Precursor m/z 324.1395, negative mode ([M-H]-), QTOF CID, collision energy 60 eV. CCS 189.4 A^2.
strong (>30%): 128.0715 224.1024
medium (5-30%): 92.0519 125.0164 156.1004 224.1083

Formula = C15H23N3O3S
Smiles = CCCc1csc(NC(=O)N2CCC(C(=O)OCC)CC2)n1
